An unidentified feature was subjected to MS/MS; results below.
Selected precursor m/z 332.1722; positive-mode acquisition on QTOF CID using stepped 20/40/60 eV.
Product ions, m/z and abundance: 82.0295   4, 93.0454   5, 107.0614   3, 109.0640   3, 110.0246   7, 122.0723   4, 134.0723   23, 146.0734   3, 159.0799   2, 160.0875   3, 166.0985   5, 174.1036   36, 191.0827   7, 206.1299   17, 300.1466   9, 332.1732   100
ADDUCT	[M+H]+
FORMULA	C16H21N5O3
SMILES	COC1CC(CNC(=O)c2cc(C)no2)N(c2cc(C)ncn2)C1
NAME	N-{[(2S,4S)-4-methoxy-1-(6-methylpyrimidin-4-yl)pyrrolidin-2-yl]methyl}-3-methyl-1,2-oxazole-5-carboxamide
